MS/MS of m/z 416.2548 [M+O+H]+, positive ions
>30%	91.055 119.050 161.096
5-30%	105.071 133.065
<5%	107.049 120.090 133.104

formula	C23H33N3O3
precursor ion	C23H34N3O4+
diagnostic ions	91.055 = benzyl/tropylium
name	1-{1-[(2,2-dimethyl-2,3-dihydro-1-benzofuran-7-yl)methyl]piperidine-4-carbonyl}piperidine-4-carboxamide
smiles	NC(=O)C1CCN(C(=O)C2CCN(Cc3cccc4c3OC(C)(C)C4)CC2)CC1
instrument	Bruker timsTOF Pro 2
collision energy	60 eV
ccs	209.2
